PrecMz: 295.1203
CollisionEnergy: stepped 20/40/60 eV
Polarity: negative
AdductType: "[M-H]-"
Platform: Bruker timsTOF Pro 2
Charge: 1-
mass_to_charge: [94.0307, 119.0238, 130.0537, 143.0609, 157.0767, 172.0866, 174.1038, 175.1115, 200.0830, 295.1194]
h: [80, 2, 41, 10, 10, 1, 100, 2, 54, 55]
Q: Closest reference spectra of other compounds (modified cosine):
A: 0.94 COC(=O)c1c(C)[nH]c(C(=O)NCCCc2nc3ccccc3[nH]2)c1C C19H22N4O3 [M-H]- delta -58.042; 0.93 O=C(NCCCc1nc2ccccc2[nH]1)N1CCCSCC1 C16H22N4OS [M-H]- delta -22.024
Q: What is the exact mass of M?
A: 296.1273
Q: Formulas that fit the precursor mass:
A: C16H16N4O2 (+0.8 ppm), C10H18F2N4O4 (-6.9 ppm), C16H21FO2S (+10.0 ppm); 30 CHNOPSFCl formulas within 10 ppm
Q: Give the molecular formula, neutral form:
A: C16H16N4O2
Q: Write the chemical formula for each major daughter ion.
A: 200.0830 C11H10N3O-, 174.1038 C10H12N3-, 157.0767 C10H9N2-, 130.0537 C8H6N2-, 94.0307 C5H4NO-
Q: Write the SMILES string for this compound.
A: O=C(NCCCc1nc2ccccc2[nH]1)c1ccc(O)nc1
